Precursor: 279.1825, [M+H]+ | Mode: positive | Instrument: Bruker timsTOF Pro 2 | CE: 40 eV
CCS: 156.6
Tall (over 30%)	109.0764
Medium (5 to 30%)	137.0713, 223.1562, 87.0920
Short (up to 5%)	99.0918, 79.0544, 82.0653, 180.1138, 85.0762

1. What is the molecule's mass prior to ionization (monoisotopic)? 278.1743
2. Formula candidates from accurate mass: C11H23FN4O3 (-0.7 ppm), C14H22N4O2 (+3.4 ppm), C9H20F2N8 (-9.6 ppm); 9 CHNOPSFCl formulas within 10 ppm
3. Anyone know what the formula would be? C14H22N4O2
4. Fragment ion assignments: 223.1562 C11H19N4O+, 137.0713 C7H9N2O+, 109.0764 C6H9N2+, 99.0918 C5H11N2+, 87.0920 C4H11N2+
5. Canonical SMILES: CCC(=O)N1CCN(C(=O)Cn2nc(C)cc2C)CC1
6. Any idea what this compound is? 1-{4-[2-(3,5-dimethyl-1H-pyrazol-1-yl)acetyl]piperazin-1-yl}propan-1-one
